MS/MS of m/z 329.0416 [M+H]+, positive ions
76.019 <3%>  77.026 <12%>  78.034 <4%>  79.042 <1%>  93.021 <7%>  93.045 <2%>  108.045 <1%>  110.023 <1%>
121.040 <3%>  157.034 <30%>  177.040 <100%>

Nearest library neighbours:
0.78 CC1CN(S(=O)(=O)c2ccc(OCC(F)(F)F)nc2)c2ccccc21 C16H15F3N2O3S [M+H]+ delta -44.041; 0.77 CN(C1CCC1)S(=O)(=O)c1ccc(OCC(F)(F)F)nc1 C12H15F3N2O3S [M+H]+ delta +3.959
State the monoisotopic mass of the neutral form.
328.0341
Candidate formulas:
C10H11F3N2O5S (+0.8 ppm), C13H8ClF3N4O (+1.4 ppm), C9H13ClF4O6 (+2.0 ppm), C16H4F4N4 (-8.8 ppm), C10H12ClF3N4OS (-8.9 ppm); 112 CHNOPSFCl formulas within 10 ppm
Which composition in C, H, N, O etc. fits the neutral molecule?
C10H11F3N2O5S
Precursor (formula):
C10H12F3N2O5S+
Top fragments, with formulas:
93.021 C5H3NO+, 78.034 C5H4N+, 77.026 C5H3N+, 76.019 C5H2N+
Groups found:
carboxylic acid; sulfonamide; pyridine; trifluoromethyl
Structure, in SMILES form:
CC(NS(=O)(=O)c1ccc(OCC(F)(F)F)nc1)C(=O)O
Instrument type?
Bruker timsTOF Pro 2
Collision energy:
60 eV
Collision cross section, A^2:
165.6
